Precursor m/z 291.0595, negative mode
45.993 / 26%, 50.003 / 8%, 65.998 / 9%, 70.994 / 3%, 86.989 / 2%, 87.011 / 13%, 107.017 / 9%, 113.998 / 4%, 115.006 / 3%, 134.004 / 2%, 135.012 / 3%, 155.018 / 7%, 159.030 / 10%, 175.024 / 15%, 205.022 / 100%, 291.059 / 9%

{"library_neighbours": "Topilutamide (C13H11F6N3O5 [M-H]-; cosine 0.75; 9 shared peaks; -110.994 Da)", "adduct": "[M-H]-", "candidate_formulas": "C11H11F3N2O4 (-1.1 ppm), C12H15F2O4P (-2.8 ppm), C18H13O2P (+5.0 ppm); 27 CHNOPSFCl formulas within 5 ppm", "formula": "C11H11F3N2O4", "groups": "amide, alcohol, nitro, benzene ring, trifluoromethyl", "smiles": "CC(C)(O)C(=O)Nc1ccc([N+](=O)[O-])c(C(F)(F)F)c1", "name": "Hydroxyflutamide", "instrument": "Orbitrap ID-X, MSn scans merged into one pseudo-MS2", "collision_energy": "NCE 20/30/40/60 merged"}
